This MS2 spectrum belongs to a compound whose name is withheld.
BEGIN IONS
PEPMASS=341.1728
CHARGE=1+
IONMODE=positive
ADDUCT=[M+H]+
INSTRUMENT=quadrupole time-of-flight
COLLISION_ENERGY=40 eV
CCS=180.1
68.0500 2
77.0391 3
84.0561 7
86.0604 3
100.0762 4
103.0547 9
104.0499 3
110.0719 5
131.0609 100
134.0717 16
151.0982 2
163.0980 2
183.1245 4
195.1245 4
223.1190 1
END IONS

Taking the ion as [M+H]+, the neutral mass is 341.1728 - 1.0073 = 340.1655 Da.
Accurate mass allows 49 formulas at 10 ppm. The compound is C17H20N6O2 (+2.2 ppm, 11 rings plus double bonds).
Peak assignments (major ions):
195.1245 C9H15N4O+, loss of C8H6N2O
134.0717 C7H8N3+, loss of C10H13N3O2
131.0609 C8H7N2+, loss of C9H14N4O2
110.0719 C5H8N3+, loss of C12H13N3O2
84.0561 C3H6N3+, loss of C14H15N3O2
Explained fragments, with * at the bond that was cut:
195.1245 *CC(=O)N1CC(*)CC1c1nc(C)n[nH]1
131.0609 *Cn1ncc2ccccc21
110.0719 *CC(*)c1nc(C)n[nH]1
84.0561 *c1nc(C)n[nH]1
Annotation: COC1CC(c2nc(C)n[nH]2)N(C(=O)Cn2ncc3ccccc32)C1, C17H20N6O2
